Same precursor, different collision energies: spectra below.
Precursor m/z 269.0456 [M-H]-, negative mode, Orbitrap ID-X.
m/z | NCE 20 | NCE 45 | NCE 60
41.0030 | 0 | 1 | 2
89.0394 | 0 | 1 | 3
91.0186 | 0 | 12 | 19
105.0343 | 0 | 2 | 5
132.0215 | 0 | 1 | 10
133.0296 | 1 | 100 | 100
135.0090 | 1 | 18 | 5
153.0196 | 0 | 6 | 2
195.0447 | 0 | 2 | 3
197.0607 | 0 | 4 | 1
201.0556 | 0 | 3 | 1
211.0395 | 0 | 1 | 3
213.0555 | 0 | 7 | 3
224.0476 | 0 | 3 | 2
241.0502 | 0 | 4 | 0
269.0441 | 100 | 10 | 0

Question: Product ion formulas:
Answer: 133.0296 C8H5O2-; 91.0186 C6H3O-
Question: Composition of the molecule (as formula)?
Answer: C15H10O5
Question: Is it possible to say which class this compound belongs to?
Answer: Flavones
Question: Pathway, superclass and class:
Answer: Shikimates and Phenylpropanoids; Flavonoids
Question: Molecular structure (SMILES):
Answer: O=c1cc(-c2ccc(O)c(O)c2)oc2cc(O)ccc12
Question: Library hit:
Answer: 7,3',4'-Trihydroxyflavone
Question: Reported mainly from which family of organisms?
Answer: Fabaceae
